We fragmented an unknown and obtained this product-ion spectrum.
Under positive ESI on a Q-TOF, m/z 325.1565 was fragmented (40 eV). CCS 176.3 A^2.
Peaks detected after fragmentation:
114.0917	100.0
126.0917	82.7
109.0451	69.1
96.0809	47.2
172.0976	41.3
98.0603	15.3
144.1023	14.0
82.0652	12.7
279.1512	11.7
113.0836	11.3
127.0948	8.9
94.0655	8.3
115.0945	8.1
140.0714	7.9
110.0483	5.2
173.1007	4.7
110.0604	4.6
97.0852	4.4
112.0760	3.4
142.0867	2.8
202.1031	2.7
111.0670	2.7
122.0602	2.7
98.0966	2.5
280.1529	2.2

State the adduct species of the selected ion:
[M+H]+
What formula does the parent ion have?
C16H22FN2O4+
Which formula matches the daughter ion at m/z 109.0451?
C7H6F+
To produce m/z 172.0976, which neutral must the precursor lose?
C8H8FNO
What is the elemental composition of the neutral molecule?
C16H21FN2O4
Which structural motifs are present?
carboxylic acid, amide, methoxy, tertiary amine, benzene ring, pyrrolidine, aryl fluoride
Structural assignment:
COCC1(C(=O)O)CCCN1CC(=O)NCc1ccc(F)cc1
